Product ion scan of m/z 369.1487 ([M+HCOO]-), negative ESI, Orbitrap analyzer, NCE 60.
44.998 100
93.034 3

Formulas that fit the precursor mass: C16H24N2O3S (-0.8 ppm), C16H22ClFN4 (-3.7 ppm), C9H21FN8O2S (+3.9 ppm); 20 CHNOPSFCl formulas within 5 ppm. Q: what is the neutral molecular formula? C16H24N2O3S. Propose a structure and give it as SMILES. C1(CNC(=O)NCCOc2ccccc2)(OC)CCSCC1.
